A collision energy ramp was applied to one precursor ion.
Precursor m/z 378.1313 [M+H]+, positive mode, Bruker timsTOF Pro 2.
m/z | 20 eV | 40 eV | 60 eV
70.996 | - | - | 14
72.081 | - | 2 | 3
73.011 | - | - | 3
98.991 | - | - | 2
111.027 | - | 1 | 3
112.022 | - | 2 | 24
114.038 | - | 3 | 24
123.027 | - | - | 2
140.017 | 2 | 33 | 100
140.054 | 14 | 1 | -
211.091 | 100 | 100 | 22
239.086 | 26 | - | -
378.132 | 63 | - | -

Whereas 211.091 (C10H15N2OS+) is the most intense fragment under gentle conditions, 140.017 (C6H6NOS+) prevails under harsh ones.
{"fragments": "239.086 C11H15N2O2S+; 211.091 C10H15N2OS+; 140.054 C7H10NS+; 140.017 C6H6NOS+; 114.038 C5H8NS+; 112.022 C5H6NS+", "formula": "C18H23N3O2S2", "name": "2,4-dimethyl-N-(1-oxo-1-{4H,5H,6H,7H-thieno[3,2-c]pyridin-5-yl}pentan-2-yl)-1,3-thiazole-5-carboxamide", "smiles": "CCCC(NC(=O)c1sc(C)nc1C)C(=O)N1CCc2sccc2C1"}
